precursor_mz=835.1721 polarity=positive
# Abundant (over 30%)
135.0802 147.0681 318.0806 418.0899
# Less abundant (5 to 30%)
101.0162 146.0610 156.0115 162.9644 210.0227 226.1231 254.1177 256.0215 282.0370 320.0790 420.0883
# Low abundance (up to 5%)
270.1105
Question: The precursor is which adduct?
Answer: [2M+H]+
Question: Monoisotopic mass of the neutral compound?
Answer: 417.0817
Question: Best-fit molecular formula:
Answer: C19H19N3O4S2
Question: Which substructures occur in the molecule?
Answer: amide; sulfonamide; benzene ring; thiazole
Question: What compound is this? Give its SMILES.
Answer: Cc1cccc(OC(C)C(=O)Nc2ccc(S(=O)(=O)Nc3nccs3)cc2)c1
Question: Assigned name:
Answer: 2-(3-methylphenoxy)-N-{4-[(1,3-thiazol-2-yl)sulfamoyl]phenyl}propanamide
Question: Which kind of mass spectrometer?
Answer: Bruker timsTOF Pro 2
Question: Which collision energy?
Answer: 60 eV
Question: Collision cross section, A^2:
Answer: 284.3
